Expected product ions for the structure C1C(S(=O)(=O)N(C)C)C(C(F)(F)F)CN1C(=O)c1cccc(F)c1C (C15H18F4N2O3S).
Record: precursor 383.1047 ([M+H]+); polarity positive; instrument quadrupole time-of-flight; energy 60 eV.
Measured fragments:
83.029 12
109.045 100 C7H6F+
137.040 31 C8H6FO+
Collision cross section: 175.3
